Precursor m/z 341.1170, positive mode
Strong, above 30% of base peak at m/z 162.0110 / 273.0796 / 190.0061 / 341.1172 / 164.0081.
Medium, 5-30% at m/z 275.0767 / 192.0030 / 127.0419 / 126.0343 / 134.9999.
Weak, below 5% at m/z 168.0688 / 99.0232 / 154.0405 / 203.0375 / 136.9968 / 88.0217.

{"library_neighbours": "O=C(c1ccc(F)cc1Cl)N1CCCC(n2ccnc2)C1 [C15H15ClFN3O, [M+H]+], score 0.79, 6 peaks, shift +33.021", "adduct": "[M+H]+", "candidate_formulas": "C14H26FO2PS2 (+0.4 ppm), C18H17ClN4O (+1.9 ppm), C13H25O6PS (-3.6 ppm), C12H22Cl2N4O3 (+8.3 ppm); 83 CHNOPSFCl formulas within 10 ppm", "formula": "C18H17ClN4O", "fragments": "273.0796 C15H14ClN2O+; 190.0061 C10H5ClNO+; 162.0110 C9H5ClN+; 127.0419 C9H5N+; 126.0343 C9H4N+", "smiles": "O=C(c1ccnc2cc(Cl)ccc12)N1CCCC1Cn1cccn1", "instrument": "Bruker timsTOF Pro 2", "collision_energy": "20/40/60 eV combined", "ccs": "182.0"}
